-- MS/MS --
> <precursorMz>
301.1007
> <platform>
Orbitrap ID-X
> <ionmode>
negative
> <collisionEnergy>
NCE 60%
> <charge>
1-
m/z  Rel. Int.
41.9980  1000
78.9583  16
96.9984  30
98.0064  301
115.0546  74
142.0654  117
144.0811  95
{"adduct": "[M-H]-", "candidate_formulas": "C15H20ClFO3 (-1.7 ppm), C16H18N2O2S (-3.1 ppm), C8H17ClF2N6O2 (+3.4 ppm); 25 CHNOPSFCl formulas within 5 ppm", "formula": "C16H18N2O2S", "fragments": "142.0654 C10H8N-; 98.0064 C4H4NS-; 41.9980 CNO-", "smiles": "COC1(CNC(=O)Nc2cccs2)Cc2ccccc2C1"}
